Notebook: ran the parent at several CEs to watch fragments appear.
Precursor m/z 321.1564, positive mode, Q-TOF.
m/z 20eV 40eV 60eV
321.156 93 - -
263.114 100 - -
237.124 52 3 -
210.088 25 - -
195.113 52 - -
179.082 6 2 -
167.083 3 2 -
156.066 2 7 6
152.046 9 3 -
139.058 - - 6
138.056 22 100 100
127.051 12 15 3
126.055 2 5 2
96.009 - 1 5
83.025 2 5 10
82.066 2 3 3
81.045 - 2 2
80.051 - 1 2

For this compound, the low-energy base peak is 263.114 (C12H15N4O3+) and the high-energy base peak is 138.056 (C7H8NO2+).
- How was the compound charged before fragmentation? [M+H]+
- Formula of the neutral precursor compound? C15H20N4O4
- Report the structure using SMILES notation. CCCc1cc(C(=O)N2CC(C)OC(c3nc(C)no3)C2)no1
